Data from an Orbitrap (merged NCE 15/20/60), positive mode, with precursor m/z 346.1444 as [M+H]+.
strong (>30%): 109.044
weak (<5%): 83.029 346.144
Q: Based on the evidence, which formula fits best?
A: C19H20FNO4
Q: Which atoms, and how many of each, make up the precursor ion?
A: C19H21FNO4+
Q: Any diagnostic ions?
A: 109.044 = fluorobenzyl
Q: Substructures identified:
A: amide; benzene ring; piperidine; aryl fluoride
Q: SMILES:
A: CC1CCN(C(=O)c2cc(=O)c(OCc3ccc(F)cc3)co2)CC1
